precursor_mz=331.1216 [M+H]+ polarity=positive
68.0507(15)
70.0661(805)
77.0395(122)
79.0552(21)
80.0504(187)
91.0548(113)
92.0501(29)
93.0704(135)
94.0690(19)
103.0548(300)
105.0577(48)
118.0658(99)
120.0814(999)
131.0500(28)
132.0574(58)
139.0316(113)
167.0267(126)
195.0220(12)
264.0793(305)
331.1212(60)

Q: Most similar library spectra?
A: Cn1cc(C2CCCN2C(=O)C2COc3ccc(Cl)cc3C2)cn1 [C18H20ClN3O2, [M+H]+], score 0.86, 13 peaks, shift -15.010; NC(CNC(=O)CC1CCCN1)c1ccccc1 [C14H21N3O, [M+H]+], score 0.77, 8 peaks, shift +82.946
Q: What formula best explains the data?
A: C18H19ClN2O2
Q: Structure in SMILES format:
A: O=C(C1COc2ccc(Cl)cc2C1)N1CCCC1c1ccc[nH]1
Q: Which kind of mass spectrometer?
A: Bruker timsTOF Pro 2
Q: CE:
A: 20/40/60 eV combined
Q: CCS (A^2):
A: 175.6
